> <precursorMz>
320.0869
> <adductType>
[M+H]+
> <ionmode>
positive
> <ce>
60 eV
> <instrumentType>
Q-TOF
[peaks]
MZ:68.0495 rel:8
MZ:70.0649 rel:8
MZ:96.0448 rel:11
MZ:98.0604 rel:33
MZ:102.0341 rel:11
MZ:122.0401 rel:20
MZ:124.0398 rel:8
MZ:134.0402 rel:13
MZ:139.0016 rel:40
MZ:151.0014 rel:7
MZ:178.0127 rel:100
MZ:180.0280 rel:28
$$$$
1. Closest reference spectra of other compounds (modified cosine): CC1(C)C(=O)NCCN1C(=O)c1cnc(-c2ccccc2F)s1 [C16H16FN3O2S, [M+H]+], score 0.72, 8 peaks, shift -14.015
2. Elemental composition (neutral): C15H14FN3O2S
3. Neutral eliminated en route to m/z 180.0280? C6H8N2O2
4. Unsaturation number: 10
5. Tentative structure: NC(=O)C1CCN(C(=O)c2cnc(-c3ccccc3F)s2)C1
